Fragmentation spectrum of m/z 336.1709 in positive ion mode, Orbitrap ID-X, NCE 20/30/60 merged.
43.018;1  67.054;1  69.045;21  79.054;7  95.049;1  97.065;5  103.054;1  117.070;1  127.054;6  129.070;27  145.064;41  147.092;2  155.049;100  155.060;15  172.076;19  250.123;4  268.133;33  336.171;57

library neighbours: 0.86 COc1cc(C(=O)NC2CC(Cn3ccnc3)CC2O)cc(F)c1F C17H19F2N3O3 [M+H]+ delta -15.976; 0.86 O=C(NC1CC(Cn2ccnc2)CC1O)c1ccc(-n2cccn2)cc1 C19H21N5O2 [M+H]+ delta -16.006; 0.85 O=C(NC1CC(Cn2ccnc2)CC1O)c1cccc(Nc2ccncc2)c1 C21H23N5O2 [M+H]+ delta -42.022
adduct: [M+H]+
neutral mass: 335.1634
formula: C20H21N3O2
fragments: 268.133 C17H18NO2+, 155.049 C11H7O+, 129.070 C10H9+
smiles: O=C(NC1CC(Cn2ccnc2)CC1O)c1ccc2ccccc2c1
